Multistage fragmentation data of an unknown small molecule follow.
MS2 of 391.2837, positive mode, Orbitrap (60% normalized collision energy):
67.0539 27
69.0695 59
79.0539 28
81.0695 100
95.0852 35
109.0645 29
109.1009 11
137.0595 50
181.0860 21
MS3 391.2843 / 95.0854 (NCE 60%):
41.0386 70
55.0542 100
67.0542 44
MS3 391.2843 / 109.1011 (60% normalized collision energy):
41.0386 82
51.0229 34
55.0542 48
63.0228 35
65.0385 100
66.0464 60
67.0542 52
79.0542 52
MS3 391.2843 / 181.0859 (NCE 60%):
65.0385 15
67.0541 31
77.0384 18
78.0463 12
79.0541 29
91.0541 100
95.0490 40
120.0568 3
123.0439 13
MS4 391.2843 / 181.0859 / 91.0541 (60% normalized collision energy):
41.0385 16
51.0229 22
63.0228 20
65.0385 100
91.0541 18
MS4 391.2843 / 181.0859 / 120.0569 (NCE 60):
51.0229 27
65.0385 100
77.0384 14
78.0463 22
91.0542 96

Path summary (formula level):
C24H39O4+, minus C17H28O4 gives C7H11+
C24H39O4+, minus C16H26O4 gives C8H13+
C24H39O4+, minus C14H26O gives C10H13O3+, minus C3H6O3 gives C7H7+
C24H39O4+, minus C14H26O gives C10H13O3+, minus C2H5O2 gives C8H8O+
Q: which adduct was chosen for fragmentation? [M+H]+. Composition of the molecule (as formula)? C24H38O4. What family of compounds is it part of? Lipids and lipid-like molecules > Prenol lipids. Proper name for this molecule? antroquinonol. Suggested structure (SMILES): COC1=C(OC)C(O)C(CC=C(C)CCC=C(C)CCC=C(C)C)C(C)C1=O.
